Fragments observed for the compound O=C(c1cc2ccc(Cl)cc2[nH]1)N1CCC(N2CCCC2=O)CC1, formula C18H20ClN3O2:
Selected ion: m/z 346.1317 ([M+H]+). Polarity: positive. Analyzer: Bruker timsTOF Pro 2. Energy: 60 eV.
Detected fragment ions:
178.006, 43% <C9H5ClNO+> | 169.134, 11% <C9H17N2O+> | 152.108, 9% <C9H14NO+> | 150.012, 64% <C8H5ClN+> | 124.076, 18% <C7H10NO+> | 123.000, 100% | 96.082, 6% <C6H10N+> | 86.061, 7% <C4H8NO+> | 84.081, 19% <C5H10N+>
CCS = 182.8
